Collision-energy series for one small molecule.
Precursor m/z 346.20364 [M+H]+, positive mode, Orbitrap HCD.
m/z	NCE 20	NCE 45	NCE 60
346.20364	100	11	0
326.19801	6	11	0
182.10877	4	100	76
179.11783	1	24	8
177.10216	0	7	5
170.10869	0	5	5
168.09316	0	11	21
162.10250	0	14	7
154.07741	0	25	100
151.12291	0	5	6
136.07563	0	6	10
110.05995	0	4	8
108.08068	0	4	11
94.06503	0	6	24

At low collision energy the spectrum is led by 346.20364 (C18H25FN5O+); at high energy, 154.07741 (C7H9FN3+) takes over.
Propose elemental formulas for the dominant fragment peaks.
326.19801 C18H24N5O+; 182.10877 C9H13FN3+; 179.11783 C10H15N2O+; 168.09316 C8H11FN3+; 162.10250 C9H12N3+; 154.07741 C7H9FN3+; 136.07563 C8H10NO+; 94.06503 C6H8N+
Formula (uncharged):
C18H24FN5O
2D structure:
CCc1ncnc(N2CCCN(Cc3ccn(C)c(=O)c3)CC2)c1F
